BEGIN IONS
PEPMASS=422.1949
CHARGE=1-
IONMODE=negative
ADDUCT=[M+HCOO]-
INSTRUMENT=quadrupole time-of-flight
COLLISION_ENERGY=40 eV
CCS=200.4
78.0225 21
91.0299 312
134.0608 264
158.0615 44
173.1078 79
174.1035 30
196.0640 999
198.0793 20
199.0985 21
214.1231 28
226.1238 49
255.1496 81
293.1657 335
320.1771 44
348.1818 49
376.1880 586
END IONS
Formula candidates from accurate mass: C20H23N7O (+0.8 ppm), C18H33FNO2PS (+3.5 ppm), C12H27F4N7S (-4.7 ppm), C15H29FN5O3P (-6.6 ppm); 54 CHNOPSFCl formulas within 10 ppm. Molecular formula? C20H23N7O. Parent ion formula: C21H24N7O3-. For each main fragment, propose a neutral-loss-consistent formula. 376.1880 C20H22N7O-; 196.0640 C10H6N5-; 134.0608 C8H8NO-. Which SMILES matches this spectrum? Cc1cccc(C(=O)NCC23CCCC2CN(c2ccc4nnnn4n2)C3)c1.
